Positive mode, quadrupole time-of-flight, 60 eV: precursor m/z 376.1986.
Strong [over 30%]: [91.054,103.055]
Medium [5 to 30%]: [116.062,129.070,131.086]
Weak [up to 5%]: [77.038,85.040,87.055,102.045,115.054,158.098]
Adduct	[M+H]+
Formula	C18H25N5O4
Smiles	CNC(=O)NC(=O)CN(CC(=O)NC(=O)NC)CC1(c2ccccc2)CC1
